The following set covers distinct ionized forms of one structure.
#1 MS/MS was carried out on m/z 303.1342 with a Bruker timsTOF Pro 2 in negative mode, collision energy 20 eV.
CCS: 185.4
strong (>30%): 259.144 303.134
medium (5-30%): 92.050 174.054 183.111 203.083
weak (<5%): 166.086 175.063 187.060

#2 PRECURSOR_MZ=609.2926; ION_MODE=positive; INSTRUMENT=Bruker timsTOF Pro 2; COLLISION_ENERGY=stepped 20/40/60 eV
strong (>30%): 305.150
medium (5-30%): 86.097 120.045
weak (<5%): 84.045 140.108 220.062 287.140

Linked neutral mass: 304.1415 from 303.1342 as [M-H]-; 304.1427 from 609.2926 as [2M+H]+
- what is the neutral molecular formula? C16H20N2O4
- Annotate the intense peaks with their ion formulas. from the [M-H]- precursor, 259.144 C15H19N2O2-, 203.083 C11H11N2O2-, 183.111 C9H15N2O2-, 174.054 C10H8NO2-, 92.050 C6H6N-
- 2D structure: CC(C)CN1CC(C(=O)Nc2cccc(C(=O)O)c2)CC1=O
